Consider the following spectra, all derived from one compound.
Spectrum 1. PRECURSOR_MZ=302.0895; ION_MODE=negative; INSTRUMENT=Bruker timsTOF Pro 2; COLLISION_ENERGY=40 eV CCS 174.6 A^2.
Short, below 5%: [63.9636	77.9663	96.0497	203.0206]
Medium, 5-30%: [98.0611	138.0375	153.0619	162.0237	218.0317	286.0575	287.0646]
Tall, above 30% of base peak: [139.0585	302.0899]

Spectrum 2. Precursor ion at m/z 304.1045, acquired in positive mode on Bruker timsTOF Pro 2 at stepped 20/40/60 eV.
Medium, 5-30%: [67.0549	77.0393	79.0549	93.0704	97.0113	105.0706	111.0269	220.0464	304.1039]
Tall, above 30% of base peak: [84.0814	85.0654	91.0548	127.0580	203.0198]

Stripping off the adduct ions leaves 303.0968 from 302.0895 as [M-H]-; 303.0972 from 304.1045 as [M+H]+.
Q: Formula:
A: C13H21NO3S2
Q: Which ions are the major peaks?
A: from the [M+H]+ precursor, 203.0198 C8H11O2S2+, 127.0580 C7H11S+, 85.0654 C5H9O+, 84.0814 C5H10N+, 67.0549 C5H7+
Q: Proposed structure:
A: CC(C)(C)c1ccc(S(=O)(=O)NC2CCCOC2)s1
